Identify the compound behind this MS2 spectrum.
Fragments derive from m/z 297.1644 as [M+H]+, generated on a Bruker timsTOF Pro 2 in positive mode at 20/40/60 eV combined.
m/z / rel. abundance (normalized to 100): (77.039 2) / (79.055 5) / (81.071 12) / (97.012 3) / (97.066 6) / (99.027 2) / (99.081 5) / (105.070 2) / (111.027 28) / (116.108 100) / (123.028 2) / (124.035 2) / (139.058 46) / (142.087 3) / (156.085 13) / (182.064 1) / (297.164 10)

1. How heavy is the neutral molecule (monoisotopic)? 296.1558
2. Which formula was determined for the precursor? C15H25N2O2S+
3. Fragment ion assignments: 156.085 C8H14NS+, 139.058 C8H11S+, 116.108 C6H14NO+, 111.027 C6H7S+, 99.081 C6H11O+, 97.066 C6H9O+, 81.071 C6H9+, 79.055 C6H7+
4. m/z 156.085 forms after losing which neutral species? C7H11NO2
5. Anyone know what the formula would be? C15H24N2O2S
6. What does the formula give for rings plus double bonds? 5
7. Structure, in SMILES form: Cc1ccc(CC(C)NC(=O)NCCC2CCCO2)s1
